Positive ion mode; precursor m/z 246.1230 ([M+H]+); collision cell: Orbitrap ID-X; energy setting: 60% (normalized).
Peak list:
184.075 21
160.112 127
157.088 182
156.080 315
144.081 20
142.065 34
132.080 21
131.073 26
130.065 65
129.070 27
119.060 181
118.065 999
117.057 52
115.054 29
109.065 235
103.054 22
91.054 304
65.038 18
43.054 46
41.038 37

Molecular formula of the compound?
C13H15N3O2
Can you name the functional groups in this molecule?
carboxylic acid, benzene ring
In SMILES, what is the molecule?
Cc1ccc(-n2nnc(C(=O)O)c2C(C)C)cc1
